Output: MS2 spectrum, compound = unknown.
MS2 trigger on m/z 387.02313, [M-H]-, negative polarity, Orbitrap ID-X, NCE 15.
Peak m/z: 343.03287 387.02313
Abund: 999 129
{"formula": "C19H17BrO4", "smiles": "COc1cccc(C(C)(C)c2oc3cc(Br)ccc3c2C(=O)O)c1"}
